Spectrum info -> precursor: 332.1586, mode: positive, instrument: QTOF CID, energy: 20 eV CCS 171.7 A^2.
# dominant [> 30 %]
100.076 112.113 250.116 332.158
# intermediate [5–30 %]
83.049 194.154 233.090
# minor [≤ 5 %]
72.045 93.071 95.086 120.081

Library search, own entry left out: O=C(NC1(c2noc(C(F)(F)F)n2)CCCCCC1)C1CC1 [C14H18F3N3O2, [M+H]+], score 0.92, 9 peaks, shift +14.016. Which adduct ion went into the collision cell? [M+H]+. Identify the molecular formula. C15H20F3N3O2. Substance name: N-{1-[5-(trifluoromethyl)-1,2,4-oxadiazol-3-yl]cycloheptyl}cyclobutanecarboxamide. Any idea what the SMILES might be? O=C(NC1(c2noc(C(F)(F)F)n2)CCCCCC1)C1CCC1.
